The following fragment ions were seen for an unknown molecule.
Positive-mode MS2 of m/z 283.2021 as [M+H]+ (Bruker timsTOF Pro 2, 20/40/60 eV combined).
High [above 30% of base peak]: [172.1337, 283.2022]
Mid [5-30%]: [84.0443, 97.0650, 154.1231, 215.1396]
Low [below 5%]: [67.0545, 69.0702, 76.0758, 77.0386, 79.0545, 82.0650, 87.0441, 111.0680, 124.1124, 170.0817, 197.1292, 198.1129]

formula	C15H26N2O3
groups	urea, morpholine
smiles	CC1CN(C(=O)NC(C)C2CC2)CC2(CCOCC2)O1
name	N-[(1R)-1-cyclopropylethyl]-2-methyl-1,9-dioxa-4-azaspiro[5.5]undecane-4-carboxamide
